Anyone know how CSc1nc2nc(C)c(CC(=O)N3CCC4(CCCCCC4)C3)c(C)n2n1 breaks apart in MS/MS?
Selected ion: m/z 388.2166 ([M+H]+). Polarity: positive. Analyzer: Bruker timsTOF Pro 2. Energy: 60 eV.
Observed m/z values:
strong (>30%): 161.083 [C8H9N4+] 207.071 [C9H11N4S+] 235.066 [C10H11N4OS+]
medium (5-30%): 81.071 [C6H9+] 95.086 [C7H11+] 120.057 152.145 [C10H18N+] 160.075 180.140 [C11H18NO+] 188.070 [C9H8N4O+] 189.078 [C9H9N4O+] 194.063 209.086 [C9H13N4S+] 388.217 [C20H30N5OS+]
weak (<5%): 119.061 370.207 [C20H28N5S+]
